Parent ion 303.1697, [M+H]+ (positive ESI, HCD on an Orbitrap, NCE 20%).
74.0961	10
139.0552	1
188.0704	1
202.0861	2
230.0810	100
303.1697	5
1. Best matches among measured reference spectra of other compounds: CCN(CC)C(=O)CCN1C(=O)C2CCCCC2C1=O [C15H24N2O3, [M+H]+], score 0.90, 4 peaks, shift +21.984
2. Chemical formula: C17H22N2O3
3. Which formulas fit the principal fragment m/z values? 230.0810 C13H12NO3+; 74.0961 C4H12N+
4. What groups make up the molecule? amide; methoxy; benzene ring; pyridine
5. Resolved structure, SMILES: c12cc(OC)ccc1[nH]c(=O)c(CCC(=O)N(C)CCC)c2
